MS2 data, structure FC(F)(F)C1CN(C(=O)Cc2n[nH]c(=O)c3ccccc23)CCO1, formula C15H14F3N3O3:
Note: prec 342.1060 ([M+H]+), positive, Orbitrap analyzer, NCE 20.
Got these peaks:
342.106,100
187.050,54
159.055,43
156.063,8
